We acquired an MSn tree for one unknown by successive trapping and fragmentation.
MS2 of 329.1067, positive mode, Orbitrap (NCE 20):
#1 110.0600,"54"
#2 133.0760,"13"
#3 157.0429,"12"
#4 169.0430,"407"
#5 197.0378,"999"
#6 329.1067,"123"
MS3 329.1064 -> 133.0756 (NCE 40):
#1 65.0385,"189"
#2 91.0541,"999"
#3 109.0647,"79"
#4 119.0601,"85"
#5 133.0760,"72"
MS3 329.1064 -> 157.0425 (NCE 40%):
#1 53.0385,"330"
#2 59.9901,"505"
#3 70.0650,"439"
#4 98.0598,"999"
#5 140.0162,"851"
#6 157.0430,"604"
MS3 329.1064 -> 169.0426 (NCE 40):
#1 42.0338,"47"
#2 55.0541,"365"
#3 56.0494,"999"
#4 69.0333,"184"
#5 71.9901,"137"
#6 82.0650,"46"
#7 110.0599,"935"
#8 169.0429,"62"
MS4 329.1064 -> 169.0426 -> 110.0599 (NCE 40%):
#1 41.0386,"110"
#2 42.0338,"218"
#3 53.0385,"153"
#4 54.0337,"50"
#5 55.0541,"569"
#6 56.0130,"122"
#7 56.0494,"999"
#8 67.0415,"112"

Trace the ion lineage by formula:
C16H17N4O2S+ -(C8H8N2O2S)-> C8H9N2+
C16H17N4O2S+ -(C10H8N2O)-> C6H9N2OS+
C16H17N4O2S+ -(C9H8N2O)-> C7H9N2OS+ -(CHNS)-> C6H8NO+
Q: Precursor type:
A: [M+H]+
Q: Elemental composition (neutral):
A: C16H16N4O2S
Q: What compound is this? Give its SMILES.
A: Cc1ccc(-c2noc(CSc3nc(=O)c(C)c(C)[nH]3)n2)cc1
